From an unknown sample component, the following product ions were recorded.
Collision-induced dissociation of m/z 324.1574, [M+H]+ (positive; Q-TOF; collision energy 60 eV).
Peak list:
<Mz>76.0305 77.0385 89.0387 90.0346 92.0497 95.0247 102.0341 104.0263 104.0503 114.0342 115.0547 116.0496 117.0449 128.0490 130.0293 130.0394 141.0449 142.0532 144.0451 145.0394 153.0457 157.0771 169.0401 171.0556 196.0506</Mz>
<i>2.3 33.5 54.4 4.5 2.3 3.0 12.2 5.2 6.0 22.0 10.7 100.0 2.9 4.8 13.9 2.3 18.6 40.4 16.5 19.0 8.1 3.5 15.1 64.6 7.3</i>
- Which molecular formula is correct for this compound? C16H17N7O
- Proper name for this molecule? 1-(1-phenyl-1H-pyrazole-5-carbonyl)-3-(1H-1,2,3,4-tetrazol-5-yl)piperidine
- 2D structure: n1ccc(C(=O)N2CCCC(c3nnn[nH]3)C2)n1-c1ccccc1
